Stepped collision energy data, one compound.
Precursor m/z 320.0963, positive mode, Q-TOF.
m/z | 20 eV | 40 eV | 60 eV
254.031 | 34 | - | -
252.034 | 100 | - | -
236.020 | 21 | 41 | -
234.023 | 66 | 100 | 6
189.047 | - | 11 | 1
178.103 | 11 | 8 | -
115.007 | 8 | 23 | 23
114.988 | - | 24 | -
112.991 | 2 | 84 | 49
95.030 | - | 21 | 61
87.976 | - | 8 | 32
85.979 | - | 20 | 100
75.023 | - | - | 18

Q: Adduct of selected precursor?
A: [M+H]+
Q: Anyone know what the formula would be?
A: C16H15ClFN3O
Q: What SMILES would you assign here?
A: O=C(c1ncncc1Cl)N(c1ccc(F)cc1)C1CCCC1
